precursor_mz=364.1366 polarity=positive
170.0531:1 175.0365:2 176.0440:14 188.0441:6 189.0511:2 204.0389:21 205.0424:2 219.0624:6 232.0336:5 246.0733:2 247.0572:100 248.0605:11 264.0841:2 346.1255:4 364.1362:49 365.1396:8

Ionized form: [M+H]+. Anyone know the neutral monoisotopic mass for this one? 363.1282. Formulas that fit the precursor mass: C19H19F2NO4 (+3.1 ppm), C12H22FN7OS2 (-5.0 ppm), C13H20F2N5O3P (+5.9 ppm), C9H21Cl2F2N9 (+7.8 ppm); 93 CHNOPSFCl formulas within 10 ppm. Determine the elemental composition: C19H19F2NO4. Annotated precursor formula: C19H20F2NO4+. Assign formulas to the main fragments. 346.1255 C19H18F2NO3+, 247.0572 C14H9F2O2+, 232.0336 C13H6F2O2+, 219.0624 C13H9F2O+, 204.0389 C12H6F2O+, 188.0441 C12H6F2+, 176.0440 C11H6F2+. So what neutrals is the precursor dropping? H2O (water) to 346.1255. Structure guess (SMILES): COc1ccc(-c2ccc(C(=O)NC3(CO)CCOC3)c(F)c2)c(F)c1. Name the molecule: 2',3-difluoro-N-[3-(hydroxymethyl)oxolan-3-yl]-4'-methoxy-[1,1'-biphenyl]-4-carboxamide. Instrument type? Bruker timsTOF Pro 2. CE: stepped 20/40/60 eV. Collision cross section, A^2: 186.6.
